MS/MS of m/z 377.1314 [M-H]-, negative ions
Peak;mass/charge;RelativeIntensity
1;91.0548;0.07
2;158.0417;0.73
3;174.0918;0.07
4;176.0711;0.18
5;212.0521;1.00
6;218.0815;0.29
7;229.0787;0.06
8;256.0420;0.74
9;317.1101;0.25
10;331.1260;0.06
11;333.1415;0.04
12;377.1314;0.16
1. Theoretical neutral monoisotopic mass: 378.1391
2. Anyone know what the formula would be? C19H20F2N2O4
3. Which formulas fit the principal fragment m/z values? 333.1415 C18H19F2N2O2-, 331.1260 C18H17F2N2O2-, 218.0815 C12H12NO3-, 176.0711 C10H10NO2-, 174.0918 C11H12NO-, 91.0548 C7H7-
4. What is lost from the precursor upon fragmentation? CO2 (carbon dioxide) to 333.1415, CH2O2 (formic acid (or H2O + CO)) to 331.1260
5. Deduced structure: O(c1ccc(NC(=O)CC(NCCc2ccccc2)C(=O)O)cc1)C(F)F
6. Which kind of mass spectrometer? Orbitrap ID-X
7. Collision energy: 30% (normalized)
